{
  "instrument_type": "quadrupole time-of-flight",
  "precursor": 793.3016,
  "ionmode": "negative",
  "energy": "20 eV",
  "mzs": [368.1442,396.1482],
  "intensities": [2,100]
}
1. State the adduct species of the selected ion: [2M-H]-
2. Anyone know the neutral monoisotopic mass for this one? 397.1550
3. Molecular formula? C20H20FN5O3
